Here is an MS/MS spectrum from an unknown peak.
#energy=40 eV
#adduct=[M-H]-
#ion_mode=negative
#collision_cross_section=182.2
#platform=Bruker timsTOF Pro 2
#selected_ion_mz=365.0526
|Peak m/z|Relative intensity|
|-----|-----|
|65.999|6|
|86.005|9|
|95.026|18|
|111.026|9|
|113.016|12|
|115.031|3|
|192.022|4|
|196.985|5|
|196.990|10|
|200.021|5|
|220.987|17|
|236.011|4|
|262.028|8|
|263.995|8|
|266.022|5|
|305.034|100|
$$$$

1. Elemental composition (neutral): C14H14ClF3N2O4
2. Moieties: amide, benzene ring, trifluoromethyl, aryl chloride
3. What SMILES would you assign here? O=C(CNC(=O)c1cc(Cl)c2c(c1)OCCCO2)NCC(F)(F)F
